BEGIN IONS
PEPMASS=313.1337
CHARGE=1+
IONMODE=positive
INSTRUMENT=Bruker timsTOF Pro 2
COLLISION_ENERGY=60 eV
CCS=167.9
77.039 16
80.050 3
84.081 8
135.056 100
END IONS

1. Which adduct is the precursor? [M+H]+
2. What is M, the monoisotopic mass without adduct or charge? 312.1256
3. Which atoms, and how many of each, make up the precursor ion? C13H21N4O3S+
4. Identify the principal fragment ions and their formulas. 135.056 C7H7N2O+; 84.081 C5H10N+
5. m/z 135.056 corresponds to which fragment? C7H7N2O+
6. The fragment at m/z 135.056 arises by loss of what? C6H14N2O2S
7. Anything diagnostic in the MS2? 84.081 = tetrahydropyridinium (piperidine type)
8. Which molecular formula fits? C13H20N4O3S
9. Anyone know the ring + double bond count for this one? 6
10. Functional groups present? amide; sulfonamide; piperidine; pyrazole
11. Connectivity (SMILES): CNS(=O)(=O)C1CCCN(C(=O)c2n[nH]c3c2CCC3)C1
